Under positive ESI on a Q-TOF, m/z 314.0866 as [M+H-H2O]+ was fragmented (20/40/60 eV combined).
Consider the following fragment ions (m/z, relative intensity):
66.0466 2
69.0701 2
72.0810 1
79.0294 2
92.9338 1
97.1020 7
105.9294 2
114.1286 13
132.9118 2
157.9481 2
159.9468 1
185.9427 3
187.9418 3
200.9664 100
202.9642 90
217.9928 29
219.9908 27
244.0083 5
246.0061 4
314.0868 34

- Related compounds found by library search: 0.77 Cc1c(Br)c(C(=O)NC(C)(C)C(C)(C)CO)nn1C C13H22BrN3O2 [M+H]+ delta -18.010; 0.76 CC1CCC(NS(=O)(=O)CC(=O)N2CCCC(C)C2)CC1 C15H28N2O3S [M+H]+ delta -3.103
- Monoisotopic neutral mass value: 331.0895
- Formula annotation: C13H22BrN3O2
- Determine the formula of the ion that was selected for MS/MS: C13H21BrN3O+
- Propose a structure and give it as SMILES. CCc1n[nH]c(C(=O)NC(C(C)C)C(C)(C)O)c1Br
